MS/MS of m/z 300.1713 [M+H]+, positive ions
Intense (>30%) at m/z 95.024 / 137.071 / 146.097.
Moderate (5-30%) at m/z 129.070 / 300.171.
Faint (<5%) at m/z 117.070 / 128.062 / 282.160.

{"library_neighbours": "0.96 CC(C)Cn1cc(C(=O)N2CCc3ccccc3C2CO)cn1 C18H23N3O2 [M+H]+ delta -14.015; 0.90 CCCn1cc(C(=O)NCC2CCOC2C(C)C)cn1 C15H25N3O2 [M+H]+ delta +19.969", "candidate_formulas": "C10H21N9S (-0.1 ppm), C17H21N3O2 (+2.2 ppm), C11H23F2N3O4 (-5.5 ppm), C12H27FNO4P (-7.2 ppm); 22 CHNOPSFCl formulas within 10 ppm", "formula": "C17H21N3O2", "groups": "amide; alcohol; benzene ring; pyrazole", "smiles": "CCCn1cc(C(=O)N2CCc3ccccc3C2CO)cn1", "instrument": "Bruker timsTOF Pro 2", "collision_energy": "stepped 20/40/60 eV", "ccs": "172.5"}
